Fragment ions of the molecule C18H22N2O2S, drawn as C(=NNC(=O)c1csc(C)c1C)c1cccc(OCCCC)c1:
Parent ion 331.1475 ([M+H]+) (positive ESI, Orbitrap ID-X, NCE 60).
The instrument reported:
[
57.0696/14 <C4H9+>,
58.9947/6,
65.0382/12 <C5H5+>,
67.0539/3 <C5H7+>,
79.0538/12 <C6H7+>,
93.0331/3 <C6H5O+>,
95.0487/5 <C6H7O+>,
107.0488/6 <C7H7O+>,
111.0259/12 <C6H7S+>,
111.0436/4,
113.0415/26 <C6H9S+>,
120.0439/13 <C7H6NO+>,
135.0550/3 <C7H7N2O+>,
138.0368/6 <C7H8NS+>,
139.0208/100 <C7H7OS+>,
163.0497/5 <C8H7N2O2+>
]
